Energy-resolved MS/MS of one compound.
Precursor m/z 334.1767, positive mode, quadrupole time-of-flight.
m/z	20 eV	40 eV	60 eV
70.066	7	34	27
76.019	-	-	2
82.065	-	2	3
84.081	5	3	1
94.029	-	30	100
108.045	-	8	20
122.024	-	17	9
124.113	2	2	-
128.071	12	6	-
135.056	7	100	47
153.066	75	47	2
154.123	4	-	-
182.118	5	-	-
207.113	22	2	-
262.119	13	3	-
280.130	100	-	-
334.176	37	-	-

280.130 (C13H18N3O4+) dominates at low energy and 94.029 (C5H4NO+) at high energy.
Determine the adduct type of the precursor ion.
[M+H]+
So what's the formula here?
C17H23N3O4
Structure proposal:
CNC(=O)c1cc(OC2CCN(C(=O)COCC3CC3)C2)ccn1
Name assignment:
4-({1-[2-(cyclopropylmethoxy)acetyl]pyrrolidin-3-yl}oxy)-N-methylpyridine-2-carboxamide
